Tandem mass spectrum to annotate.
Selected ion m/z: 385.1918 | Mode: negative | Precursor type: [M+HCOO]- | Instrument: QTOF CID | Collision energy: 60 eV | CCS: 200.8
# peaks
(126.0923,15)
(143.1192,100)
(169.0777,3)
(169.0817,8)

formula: C16H28N4O2S
smiles: CCC(C)NC(=O)C(C)NC(=O)NCc1csc(C(C)(C)C)n1
name: N-(butan-2-yl)-2-({[(2-tert-butyl-1,3-thiazol-4-yl)methyl]carbamoyl}amino)propanamide
